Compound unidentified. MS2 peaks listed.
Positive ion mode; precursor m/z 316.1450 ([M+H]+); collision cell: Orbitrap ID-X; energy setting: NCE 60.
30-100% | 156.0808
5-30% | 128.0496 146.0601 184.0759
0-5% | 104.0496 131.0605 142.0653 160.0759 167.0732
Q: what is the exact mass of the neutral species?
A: 315.1372
Q: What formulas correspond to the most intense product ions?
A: 184.0759 C12H10NO+, 156.0808 C11H10N+, 128.0496 C9H6N+
Q: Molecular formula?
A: C20H17N3O
Q: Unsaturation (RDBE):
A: 14
Q: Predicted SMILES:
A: c12[nH]ccc1cccc2NC(=O)CCc1ccc2ccccc2n1
